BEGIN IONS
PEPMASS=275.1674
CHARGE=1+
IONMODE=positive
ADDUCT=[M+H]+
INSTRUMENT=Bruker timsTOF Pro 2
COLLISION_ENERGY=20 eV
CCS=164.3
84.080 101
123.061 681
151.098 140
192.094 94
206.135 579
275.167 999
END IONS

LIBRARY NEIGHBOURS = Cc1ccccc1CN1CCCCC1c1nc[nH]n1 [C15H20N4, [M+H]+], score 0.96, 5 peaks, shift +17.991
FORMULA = C15H19FN4
GROUPS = tertiary amine, benzene ring, piperidine, aryl fluoride
SMILES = Cc1cc(CN2CCCCC2c2nnc[nH]2)ccc1F
